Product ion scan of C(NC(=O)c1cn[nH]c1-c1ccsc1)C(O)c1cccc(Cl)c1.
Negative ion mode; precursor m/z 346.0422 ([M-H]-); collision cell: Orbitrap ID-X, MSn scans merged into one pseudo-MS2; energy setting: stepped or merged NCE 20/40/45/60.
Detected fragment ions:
large, > 30 % at m/z 149.018 [C7H5N2S-], 346.042 [C16H13ClN3O2S-].
medium, 5–30 % at m/z 94.996, 121.012, 191.016 [C8H5N3OS-], 216.024 [C10H6N3OS-], 234.034 [C10H8N3O2S-].
small, ≤ 5 % at m/z 40.019 [C2H2N-], 56.980, 65.014 [C3HN2-], 120.004, 188.029 [C9H6N3S-].
